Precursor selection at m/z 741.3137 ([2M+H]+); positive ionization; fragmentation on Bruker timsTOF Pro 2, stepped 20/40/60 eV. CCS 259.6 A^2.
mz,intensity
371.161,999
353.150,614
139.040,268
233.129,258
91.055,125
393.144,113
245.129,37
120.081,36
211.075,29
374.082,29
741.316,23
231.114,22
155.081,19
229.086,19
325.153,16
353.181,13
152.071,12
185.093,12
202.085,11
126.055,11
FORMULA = C20H22N2O5
FRAGMENTS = 371.161 C20H23N2O5+, 353.150 C20H21N2O4+, 233.129 C13H17N2O2+, 139.040 C7H7O3+, 91.055 C7H7+
SMILES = Cc1oc(CN(C)C(=O)C2CC(=O)N(Cc3ccccc3)C2)cc1C(=O)O
NAME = 5-{[1-(1-benzyl-5-oxopyrrolidin-3-yl)-N-methylformamido]methyl}-2-methylfuran-3-carboxylic acid
